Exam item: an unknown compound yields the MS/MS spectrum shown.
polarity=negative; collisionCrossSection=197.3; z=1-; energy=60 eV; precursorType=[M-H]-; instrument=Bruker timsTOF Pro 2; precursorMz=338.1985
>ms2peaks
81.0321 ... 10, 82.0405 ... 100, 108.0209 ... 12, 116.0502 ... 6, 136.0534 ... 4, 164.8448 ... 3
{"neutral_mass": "339.2059", "precursor_ion": "C19H24N5O-", "formula": "C19H25N5O", "rdbe": "10", "smiles": "CCC(C)n1nccc1NC(=O)C(C)N(C)Cc1ccc(C#N)cc1"}
